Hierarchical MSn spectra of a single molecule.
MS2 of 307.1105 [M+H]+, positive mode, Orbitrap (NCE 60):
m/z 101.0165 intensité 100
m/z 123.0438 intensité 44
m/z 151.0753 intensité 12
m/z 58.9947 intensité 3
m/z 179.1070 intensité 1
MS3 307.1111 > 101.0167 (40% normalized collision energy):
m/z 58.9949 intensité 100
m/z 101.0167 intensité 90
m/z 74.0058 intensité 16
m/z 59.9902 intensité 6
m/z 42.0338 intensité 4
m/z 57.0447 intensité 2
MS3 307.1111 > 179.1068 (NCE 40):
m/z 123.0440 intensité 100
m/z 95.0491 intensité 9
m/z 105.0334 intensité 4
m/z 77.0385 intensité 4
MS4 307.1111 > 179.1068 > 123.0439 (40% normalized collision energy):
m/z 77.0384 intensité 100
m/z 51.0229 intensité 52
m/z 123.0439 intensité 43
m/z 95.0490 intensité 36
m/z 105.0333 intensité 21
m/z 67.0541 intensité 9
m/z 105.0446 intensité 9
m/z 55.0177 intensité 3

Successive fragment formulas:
C15H19N2O3S+ -(C12H14O3)-> C3H5N2S+
C15H19N2O3S+ -(C4H4N2OS)-> C11H15O2+ -(C4H8)-> C7H7O2+
- Based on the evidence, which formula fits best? C15H18N2O3S
- Structure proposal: c1c(CC(=O)Nc2nccs2)ccc(OCC)c1OCC
